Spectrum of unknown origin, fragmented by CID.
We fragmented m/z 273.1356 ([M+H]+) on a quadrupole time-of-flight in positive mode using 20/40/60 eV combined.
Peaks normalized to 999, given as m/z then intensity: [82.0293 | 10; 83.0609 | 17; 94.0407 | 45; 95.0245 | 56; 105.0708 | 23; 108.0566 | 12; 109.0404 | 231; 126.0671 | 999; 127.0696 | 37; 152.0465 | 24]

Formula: C14H16N4O2
Smiles: COc1nccc(NC(=O)NC(C)c2ccccc2)n1
